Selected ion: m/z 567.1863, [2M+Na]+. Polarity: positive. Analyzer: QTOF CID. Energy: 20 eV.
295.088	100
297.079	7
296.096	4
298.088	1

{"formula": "C15H16N2OS", "fragments": "295.088 C15H16N2NaOS+"}
